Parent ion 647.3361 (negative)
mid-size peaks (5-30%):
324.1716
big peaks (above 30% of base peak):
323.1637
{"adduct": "[2M-H]-", "formula": "C14H21FN6O2", "instrument": "Bruker timsTOF Pro 2", "collision_energy": "20 eV"}
